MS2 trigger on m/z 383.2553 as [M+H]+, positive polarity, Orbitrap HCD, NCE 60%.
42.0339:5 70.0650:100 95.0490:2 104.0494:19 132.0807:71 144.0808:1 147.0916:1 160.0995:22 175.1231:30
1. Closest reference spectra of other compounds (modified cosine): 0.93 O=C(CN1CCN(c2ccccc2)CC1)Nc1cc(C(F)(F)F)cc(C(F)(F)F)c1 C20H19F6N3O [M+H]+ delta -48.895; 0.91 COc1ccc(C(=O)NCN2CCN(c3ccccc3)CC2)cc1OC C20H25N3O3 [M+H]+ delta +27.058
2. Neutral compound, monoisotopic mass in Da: 382.2481
3. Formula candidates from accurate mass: C21H30N6O (-0.2 ppm), C23H33F3O (-0.9 ppm), C13H34N8O3S (+1.5 ppm), C20H40ClFOS (+2.0 ppm), C20H34N2O5 (+3.3 ppm); 18 CHNOPSFCl formulas within 5 ppm
4. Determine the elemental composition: C21H30N6O
5. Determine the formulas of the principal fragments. 175.1231 C11H15N2+, 160.0995 C10H12N2+, 132.0807 C9H10N+, 104.0494 C7H6N+, 70.0650 C4H8N+
6. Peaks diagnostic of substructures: 70.0650 = pyrrolinium (proline/pyrrolidine immonium)
7. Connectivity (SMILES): Cn1nccc1C1CN(C(=O)CCN2CCN(c3ccccc3)CC2)CC1N
